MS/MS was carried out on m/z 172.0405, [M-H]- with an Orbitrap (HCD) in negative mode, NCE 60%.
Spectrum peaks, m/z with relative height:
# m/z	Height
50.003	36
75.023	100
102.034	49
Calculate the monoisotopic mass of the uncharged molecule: 173.0477. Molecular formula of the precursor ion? C10H6NO2-. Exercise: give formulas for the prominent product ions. 75.023 C6H3-, 50.003 C3N-. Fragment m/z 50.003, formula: C3N-. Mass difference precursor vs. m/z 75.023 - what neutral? C4H3NO2. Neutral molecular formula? C10H7NO2. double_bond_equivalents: 8. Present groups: carboxylic acid; nitrile; benzene ring. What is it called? 8-Cyanobicyclo[4.2.0]octa-1(6),2,4-triene-2-carboxylic acid. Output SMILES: c12c(cccc1C(=O)O)CC2C#N.
